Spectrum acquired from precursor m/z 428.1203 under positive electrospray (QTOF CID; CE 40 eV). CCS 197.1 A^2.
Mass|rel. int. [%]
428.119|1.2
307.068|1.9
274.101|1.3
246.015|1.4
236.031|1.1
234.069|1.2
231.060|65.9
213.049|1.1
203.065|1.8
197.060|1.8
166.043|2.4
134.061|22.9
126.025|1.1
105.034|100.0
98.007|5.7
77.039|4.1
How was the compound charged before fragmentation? [M+H]+
MolecularFormula: C22H22ClN3O2S
Inferred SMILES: C(c1csc(CNC(=O)c2ccccc2)n1)N1CCOC(c2cccc(Cl)c2)C1
